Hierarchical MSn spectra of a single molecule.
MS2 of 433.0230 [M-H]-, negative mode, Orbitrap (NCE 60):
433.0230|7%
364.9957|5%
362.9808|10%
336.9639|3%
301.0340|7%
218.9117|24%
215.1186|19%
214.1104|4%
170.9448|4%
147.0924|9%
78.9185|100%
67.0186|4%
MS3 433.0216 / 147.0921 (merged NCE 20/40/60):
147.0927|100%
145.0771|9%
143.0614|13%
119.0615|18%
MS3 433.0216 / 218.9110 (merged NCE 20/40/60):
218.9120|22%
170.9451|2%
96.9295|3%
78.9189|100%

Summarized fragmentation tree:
C19H18BrN2O3S-, minus C10H7BrO3S gives C9H11N2-
C19H18BrN2O3S-, minus C13H14N2O gives C6H4BrO2S-
Q: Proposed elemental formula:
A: C19H19BrN2O3S
Q: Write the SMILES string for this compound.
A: O=C(C1CC1)N1CCCc2ccc(NS(=O)(=O)c3ccc(Br)cc3)cc21
